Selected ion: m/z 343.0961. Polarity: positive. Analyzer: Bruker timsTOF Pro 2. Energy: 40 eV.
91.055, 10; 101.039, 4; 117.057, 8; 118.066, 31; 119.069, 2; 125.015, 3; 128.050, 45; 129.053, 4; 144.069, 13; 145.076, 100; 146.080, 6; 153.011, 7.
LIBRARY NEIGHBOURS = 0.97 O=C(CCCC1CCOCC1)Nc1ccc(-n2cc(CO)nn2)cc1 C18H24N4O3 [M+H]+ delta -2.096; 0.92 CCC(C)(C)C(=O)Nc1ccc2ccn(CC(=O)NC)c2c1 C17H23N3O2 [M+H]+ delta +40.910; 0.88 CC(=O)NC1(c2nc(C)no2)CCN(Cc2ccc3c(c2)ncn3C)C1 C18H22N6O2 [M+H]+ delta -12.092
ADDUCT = [M+H]+
FORMULA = C17H15ClN4O2
GROUPS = amide; alcohol; benzene ring; aryl chloride
NAME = 3-chloro-N-{4-[4-(hydroxymethyl)-1H-1,2,3-triazol-1-yl]phenyl}-2-methylbenzamide
SMILES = Cc1c(Cl)cccc1C(=O)Nc1ccc(-n2cc(CO)nn2)cc1
